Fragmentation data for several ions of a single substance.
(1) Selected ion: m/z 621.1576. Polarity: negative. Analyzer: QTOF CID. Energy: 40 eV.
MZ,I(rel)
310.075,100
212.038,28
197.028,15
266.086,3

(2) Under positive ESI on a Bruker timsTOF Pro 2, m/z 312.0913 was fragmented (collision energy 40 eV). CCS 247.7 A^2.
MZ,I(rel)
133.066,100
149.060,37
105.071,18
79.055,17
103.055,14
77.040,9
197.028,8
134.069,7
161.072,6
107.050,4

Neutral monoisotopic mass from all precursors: 311.0824 from 621.1576 as [2M-H]-; 311.0840 from 312.0913 as [M+H]+.
Formula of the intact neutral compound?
C14H17NO5S
What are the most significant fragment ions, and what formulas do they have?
from the [2M-H]- precursor, 310.075 C14H16NO5S-, 266.086 C13H16NO3S-, 212.038 C9H10NO3S-, 197.028 C9H9O3S-
Elucidated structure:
CC1Cc2cc(S(=O)(=O)NC3CC(C(=O)O)C3)ccc2O1
What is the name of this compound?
3-(2-methyl-2,3-dihydro-1-benzofuran-5-sulfonamido)cyclobutane-1-carboxylic acid
